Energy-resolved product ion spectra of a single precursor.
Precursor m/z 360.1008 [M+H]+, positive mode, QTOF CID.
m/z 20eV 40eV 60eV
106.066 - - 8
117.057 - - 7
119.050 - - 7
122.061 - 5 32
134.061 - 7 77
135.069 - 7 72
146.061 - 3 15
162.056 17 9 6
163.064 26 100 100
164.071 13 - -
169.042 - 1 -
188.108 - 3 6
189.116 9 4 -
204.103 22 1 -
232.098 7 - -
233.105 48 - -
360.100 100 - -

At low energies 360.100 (C19H19ClNO4+) dominates the spectrum; 163.064 (C9H9NO2+) does so at high energies.
Question: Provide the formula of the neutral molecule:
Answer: C19H18ClNO4
Question: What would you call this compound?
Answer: 2-oxo-1,2,3,4-tetrahydroquinolin-6-yl 2-(4-chlorophenoxy)-2-methylpropanoate
Question: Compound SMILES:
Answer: CC(C)(Oc1ccc(Cl)cc1)C(=O)Oc1ccc2c(c1)CCC(=O)N2
